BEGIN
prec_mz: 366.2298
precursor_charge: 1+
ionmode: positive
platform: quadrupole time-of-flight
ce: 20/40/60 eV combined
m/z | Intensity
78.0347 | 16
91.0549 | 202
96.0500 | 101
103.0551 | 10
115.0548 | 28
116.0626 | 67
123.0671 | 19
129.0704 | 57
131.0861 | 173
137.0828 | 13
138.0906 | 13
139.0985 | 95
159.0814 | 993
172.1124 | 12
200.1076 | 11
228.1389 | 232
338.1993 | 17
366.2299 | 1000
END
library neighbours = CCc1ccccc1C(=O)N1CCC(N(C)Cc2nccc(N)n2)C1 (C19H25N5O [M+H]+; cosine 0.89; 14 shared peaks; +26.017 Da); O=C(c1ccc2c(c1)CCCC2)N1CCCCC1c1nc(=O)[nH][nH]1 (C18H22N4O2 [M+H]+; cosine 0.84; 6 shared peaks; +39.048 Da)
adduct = [M+H]+
candidate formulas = C13H29ClFN9 (+1.9 ppm), C21H27N5O (+2.6 ppm), C17H33ClFN3O2 (-5.5 ppm), C15H32ClN5O3 (+8.6 ppm); 23 CHNOPSFCl formulas within 10 ppm
formula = C21H27N5O
groups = amide; tertiary amine; benzene ring; pyrrolidine; pyrimidine
smiles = CN(Cc1nccc(N)n1)C1CCN(C(=O)c2ccc3c(c2)CCCC3)C1
